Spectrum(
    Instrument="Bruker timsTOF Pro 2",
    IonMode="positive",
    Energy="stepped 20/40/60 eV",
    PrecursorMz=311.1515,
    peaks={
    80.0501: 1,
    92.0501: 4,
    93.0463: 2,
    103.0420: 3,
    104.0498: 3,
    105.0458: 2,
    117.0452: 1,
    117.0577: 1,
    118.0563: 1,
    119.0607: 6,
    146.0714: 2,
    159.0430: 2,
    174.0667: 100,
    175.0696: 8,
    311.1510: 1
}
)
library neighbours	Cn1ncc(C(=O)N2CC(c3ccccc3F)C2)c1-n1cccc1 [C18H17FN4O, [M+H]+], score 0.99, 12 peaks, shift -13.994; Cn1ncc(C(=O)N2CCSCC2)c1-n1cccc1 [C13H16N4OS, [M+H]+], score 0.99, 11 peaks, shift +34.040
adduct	[M+H]+
formula	C17H18N4O2
fragments	174.0667 C9H8N3O+, 104.0498 C7H6N+, 92.0501 C6H6N+
smiles	C(C)Oc1ccc(NC(=O)c2cnn(C)c2-n2cccc2)cc1
name	N-(4-ethoxyphenyl)-1-methyl-5-(1H-pyrrol-1-yl)-1H-pyrazole-4-carboxamide
